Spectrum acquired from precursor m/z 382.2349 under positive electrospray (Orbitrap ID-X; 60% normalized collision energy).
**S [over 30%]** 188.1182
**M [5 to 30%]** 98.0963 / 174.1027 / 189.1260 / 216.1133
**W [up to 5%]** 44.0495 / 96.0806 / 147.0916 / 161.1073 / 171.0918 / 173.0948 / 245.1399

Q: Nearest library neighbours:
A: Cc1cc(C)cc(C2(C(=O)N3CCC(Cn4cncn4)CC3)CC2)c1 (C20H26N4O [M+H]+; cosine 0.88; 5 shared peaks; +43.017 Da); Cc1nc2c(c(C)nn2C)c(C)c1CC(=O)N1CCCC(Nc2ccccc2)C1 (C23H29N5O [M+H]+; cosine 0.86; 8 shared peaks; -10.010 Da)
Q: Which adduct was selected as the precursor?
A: [M+H]+
Q: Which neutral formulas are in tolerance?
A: C20H27N7O (-0.2 ppm), C16H32FN3O6 (+0.3 ppm), C20H35N3S2 (+1.0 ppm), C12H31N9O3S (+1.5 ppm); 19 CHNOPSFCl formulas within 5 ppm
Q: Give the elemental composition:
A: C20H27N7O
Q: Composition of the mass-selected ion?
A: C20H28N7O+
Q: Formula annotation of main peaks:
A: 216.1133 C12H14N3O+, 189.1260 C11H15N3+, 188.1182 C11H14N3+
Q: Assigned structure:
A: Cc1nc2c(c(C)nn2C)c(C)c1CC(=O)N1CCCC(Cn2ccnn2)C1
